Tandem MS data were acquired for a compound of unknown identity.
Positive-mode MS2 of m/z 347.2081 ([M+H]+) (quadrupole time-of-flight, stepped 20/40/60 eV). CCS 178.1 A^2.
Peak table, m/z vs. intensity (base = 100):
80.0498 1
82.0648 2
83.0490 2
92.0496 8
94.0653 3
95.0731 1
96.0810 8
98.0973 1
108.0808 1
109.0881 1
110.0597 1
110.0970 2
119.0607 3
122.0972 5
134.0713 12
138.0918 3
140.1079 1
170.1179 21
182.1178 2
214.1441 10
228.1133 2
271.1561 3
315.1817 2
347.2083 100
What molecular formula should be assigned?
C18H26N4O3
Compound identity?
1-methoxy-3-(4-{[3-(6-methylpyridin-2-yl)-1,2,4-oxadiazol-5-yl]methyl}piperidin-1-yl)propan-2-ol
Assigned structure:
COCC(O)CN1CCC(Cc2nc(-c3cccc(C)n3)no2)CC1
